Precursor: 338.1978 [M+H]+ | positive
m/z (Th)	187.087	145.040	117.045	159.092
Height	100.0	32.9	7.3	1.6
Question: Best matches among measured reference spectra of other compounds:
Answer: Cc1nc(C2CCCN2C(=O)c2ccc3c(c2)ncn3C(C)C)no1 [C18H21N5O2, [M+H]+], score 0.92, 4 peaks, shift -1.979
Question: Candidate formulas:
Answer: C19H23N5O (+0.8 ppm), C16H32FNOS2 (-1.2 ppm), C11H24F5N5O (+1.3 ppm), C18H27NO5 (+4.7 ppm), C15H31NO5S (-5.3 ppm); 23 CHNOPSFCl formulas within 10 ppm
Question: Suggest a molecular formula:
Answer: C19H23N5O
Question: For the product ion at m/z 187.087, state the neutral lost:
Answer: C8H13N3
Question: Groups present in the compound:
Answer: amide; benzene ring; piperidine; imidazole; pyrazole
Question: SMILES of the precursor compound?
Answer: CC(C)n1cnc2cc(C(=O)N3CCCC(c4ccn[nH]4)C3)ccc21
Question: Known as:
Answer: 1-(propan-2-yl)-5-[3-(1H-pyrazol-5-yl)piperidine-1-carbonyl]-1H-1,3-benzodiazole
Question: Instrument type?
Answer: Bruker timsTOF Pro 2
Question: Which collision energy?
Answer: 40 eV
Question: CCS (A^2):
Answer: 186.1
